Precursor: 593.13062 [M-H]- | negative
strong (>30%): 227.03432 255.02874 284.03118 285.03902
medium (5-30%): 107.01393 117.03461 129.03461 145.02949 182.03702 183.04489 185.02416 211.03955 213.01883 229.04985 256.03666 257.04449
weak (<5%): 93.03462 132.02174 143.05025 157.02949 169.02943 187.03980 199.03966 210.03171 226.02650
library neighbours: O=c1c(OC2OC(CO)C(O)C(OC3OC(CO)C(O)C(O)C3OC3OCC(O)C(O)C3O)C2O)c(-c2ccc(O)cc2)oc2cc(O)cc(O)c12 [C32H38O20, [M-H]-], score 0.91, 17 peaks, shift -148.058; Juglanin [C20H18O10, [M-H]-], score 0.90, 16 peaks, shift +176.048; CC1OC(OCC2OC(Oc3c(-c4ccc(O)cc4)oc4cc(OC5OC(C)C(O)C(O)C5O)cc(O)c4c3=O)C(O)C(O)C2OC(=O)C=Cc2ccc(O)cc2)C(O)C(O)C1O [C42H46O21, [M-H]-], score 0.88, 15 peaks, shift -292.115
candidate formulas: C18H33ClF2O17 (+0.8 ppm), C30H26O13 (+0.9 ppm), C25H24ClN10O4P (-4.9 ppm); 479 CHNOPSFCl formulas within 5 ppm
formula: C30H26O13
precursor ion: C30H25O13-
fragments: 285.03902 C15H9O6-, 284.03118 C15H8O6-, 256.03666 C14H8O5-, 255.02874 C14H7O5-, 227.03432 C13H7O4-, 211.03955 C13H7O3-, 145.02949 C9H5O2-, 117.03461 C8H5O-
class: Flavonoids / Flavonoid glycosides
np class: Shikimates and Phenylpropanoids; Flavonoids; Flavonols
name: Tiliroside
smiles: O=C(C=Cc1ccc(O)cc1)OCC1OC(Oc2c(-c3ccc(O)cc3)oc3cc(O)cc(O)c3c2=O)C(O)C(O)C1O
reported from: Quercus ilex, Phlomoides spectabilis, Pteridium aquilinum, Platanus orientalis, among others
instrument: Orbitrap ID-X, MSn scans merged into one pseudo-MS2
collision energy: merged NCE 20/40/45/60
